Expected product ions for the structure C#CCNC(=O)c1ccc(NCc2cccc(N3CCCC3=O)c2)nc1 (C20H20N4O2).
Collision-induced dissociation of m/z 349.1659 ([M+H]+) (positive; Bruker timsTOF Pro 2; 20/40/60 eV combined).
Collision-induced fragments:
Major (>30%) at m/z 294.1251 [C17H16N3O2+] / 174.0923 [C11H12NO+].
Moderate (5-30%) at m/z 146.0971 [C10H12N+] / 118.0659 [C8H8N+] / 91.0553 [C7H7+].
Minor (<5%) at m/z 349.1664 [C20H21N4O2+] / 312.1358 / 132.0811 [C9H10N+] / 131.0735 [C9H9N+] / 130.0666 [C9H8N+] / 129.0705 [C10H9+] / 119.0733 [C8H9N+].
